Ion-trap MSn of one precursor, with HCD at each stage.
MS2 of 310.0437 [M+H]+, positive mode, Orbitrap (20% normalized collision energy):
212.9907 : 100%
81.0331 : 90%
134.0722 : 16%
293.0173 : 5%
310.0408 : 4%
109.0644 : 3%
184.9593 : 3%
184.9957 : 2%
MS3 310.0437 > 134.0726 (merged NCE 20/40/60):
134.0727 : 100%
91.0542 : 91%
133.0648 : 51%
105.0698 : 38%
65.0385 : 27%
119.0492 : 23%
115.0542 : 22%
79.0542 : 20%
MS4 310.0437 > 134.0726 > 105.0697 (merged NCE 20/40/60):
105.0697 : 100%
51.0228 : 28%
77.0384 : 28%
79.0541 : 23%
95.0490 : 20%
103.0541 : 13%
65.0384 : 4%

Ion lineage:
C14H17BrNO2+ -(C5H7BrNO)-> C9H10O+ -(CHO)-> C8H9+
FORMULA	C14H16BrNO2
SMILES	c1(OCC)ccc(Br)cc1CNCc1ccco1
